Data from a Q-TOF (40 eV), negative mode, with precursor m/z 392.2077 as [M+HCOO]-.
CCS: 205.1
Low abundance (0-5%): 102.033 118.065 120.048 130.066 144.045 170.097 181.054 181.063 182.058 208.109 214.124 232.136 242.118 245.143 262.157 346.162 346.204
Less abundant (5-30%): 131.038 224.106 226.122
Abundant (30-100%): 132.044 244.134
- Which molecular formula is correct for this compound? C20H29NO4
- Resolved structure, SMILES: O=C(NCC1CCCC(O)C1)c1ccccc1COC1CCOCC1
- Name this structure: N-[(3-hydroxycyclohexyl)methyl]-2-[(oxan-4-yloxy)methyl]benzamide
